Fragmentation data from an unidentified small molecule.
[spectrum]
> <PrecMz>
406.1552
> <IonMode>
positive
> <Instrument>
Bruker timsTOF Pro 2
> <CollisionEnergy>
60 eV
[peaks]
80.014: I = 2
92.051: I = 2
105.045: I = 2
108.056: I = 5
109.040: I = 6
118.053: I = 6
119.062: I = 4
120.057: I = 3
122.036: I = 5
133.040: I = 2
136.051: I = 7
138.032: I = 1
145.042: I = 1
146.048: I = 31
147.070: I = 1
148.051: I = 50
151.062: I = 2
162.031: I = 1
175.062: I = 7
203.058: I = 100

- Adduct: [M+H]+
- Elemental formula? C18H23N5O4S
- SMILES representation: Cc1c(C(=O)N2CCS(=O)(=O)C3(CCCCC3)C2)cnn1-c1ccc(=O)[nH]n1
